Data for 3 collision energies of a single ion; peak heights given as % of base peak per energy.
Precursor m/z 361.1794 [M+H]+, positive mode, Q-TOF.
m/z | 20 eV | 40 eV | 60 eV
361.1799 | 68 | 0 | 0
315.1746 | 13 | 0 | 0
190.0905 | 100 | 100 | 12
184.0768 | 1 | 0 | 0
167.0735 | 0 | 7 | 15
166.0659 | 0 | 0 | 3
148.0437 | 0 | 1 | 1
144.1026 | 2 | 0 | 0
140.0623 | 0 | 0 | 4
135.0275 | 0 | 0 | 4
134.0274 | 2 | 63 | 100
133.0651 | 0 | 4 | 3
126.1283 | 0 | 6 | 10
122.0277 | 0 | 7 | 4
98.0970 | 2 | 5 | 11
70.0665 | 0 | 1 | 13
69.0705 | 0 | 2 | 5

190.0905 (C8H16NO2S+) dominates at low energy and 134.0274 (C4H8NO2S+) at high energy.
Which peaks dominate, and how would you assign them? 315.1746 C15H27N2O3S+; 190.0905 C8H16NO2S+; 134.0274 C4H8NO2S+; 98.0970 C6H12N+; 70.0665 C4H8N+. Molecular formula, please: C16H28N2O5S. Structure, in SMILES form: OC(=O)C1(C)CN(C(=O)C(CCCC)N2CCCS2(=O)=O)CC1C.
